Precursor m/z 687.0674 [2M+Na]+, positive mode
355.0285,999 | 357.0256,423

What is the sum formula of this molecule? C16H13ClN2O2S
Instrument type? Bruker timsTOF Pro 2
Energy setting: 20/40/60 eV combined
Collision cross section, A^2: 254.4
